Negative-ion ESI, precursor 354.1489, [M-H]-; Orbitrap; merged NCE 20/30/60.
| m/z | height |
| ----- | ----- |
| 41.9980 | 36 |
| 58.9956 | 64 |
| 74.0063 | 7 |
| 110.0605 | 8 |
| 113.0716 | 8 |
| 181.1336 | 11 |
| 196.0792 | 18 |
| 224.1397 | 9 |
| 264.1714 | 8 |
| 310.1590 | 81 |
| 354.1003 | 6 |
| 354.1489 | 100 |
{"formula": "C16H25N3O4S", "precursor_ion": "C16H24N3O4S-", "fragments": "310.1590 C15H24N3O2S-, 58.9956 C2H3S-, 41.9980 CNO-", "rdbe": "6", "smiles": "O=C(NC1CSC(C(=O)O)C1)C1CCN(C(=O)N2CCCC2)CC1"}
